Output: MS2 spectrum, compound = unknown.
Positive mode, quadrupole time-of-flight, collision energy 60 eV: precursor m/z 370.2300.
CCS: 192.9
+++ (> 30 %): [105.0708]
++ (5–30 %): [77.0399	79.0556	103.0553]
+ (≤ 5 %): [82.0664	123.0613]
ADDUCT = [M+H]+
FORMULA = C22H28FN3O
SMILES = Cc1cc(CNC(=O)NC2CCN(Cc3ccccc3C)CC2)ccc1F
